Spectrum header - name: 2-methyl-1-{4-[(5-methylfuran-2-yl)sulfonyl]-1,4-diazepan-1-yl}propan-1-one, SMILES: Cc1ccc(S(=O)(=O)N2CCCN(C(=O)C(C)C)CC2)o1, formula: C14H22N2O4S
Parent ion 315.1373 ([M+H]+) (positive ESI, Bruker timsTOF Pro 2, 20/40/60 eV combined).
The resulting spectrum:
81.033  5 "C5H5O+", 98.084  13 "C5H10N2+", 99.092  13 "C5H11N2+", 163.054  39 "C5H11N2O2S+", 181.134  4, 245.096  100 "C10H17N2O3S+", 247.094  7, 315.137  35 "C14H23N2O4S+"
CCS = 167.8
